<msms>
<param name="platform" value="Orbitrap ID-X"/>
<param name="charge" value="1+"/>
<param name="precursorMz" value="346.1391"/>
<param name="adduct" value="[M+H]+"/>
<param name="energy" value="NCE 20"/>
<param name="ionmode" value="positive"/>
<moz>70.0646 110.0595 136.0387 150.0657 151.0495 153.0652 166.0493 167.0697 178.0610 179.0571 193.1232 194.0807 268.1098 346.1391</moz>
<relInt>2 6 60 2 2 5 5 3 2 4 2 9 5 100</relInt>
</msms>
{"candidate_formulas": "C20H24ClNS (+0.1 ppm), C17H19N3O5 (-1.9 ppm), C18H20FN3OS (+2.1 ppm), C10H25ClN5O4P (-4.2 ppm); 30 CHNOPSFCl formulas within 5 ppm", "formula": "C17H19N3O5", "precursor_ion": "C17H20N3O5+", "fragments": "194.0807 C10H12NO3+; 179.0571 C9H9NO3+; 153.0652 C7H9N2O2+; 136.0387 C7H6NO2+; 110.0595 C6H8NO+", "rdbe": "10", "smiles": "COc1cc(OC)c(OC)cc1C=NNC(=O)c1ccc(=O)n(C)c1"}
